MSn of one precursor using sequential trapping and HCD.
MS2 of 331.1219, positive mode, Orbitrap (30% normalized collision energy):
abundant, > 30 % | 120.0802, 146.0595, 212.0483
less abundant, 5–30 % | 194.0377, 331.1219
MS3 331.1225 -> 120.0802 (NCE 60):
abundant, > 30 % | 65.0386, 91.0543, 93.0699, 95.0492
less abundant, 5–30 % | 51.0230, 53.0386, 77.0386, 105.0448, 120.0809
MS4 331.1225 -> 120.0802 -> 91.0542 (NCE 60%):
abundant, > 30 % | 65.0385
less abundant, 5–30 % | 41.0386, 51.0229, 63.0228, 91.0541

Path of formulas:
C16H19N4O2S+ -(C8H9N3O2S)-> C8H10N+ -(CH3N)-> C7H7+
Adduct: [M+H]+
Formula: C16H18N4O2S
Smiles: C1(c2nnc(NC(=O)N3Cc4ccccc4C3)s2)CCOCC1
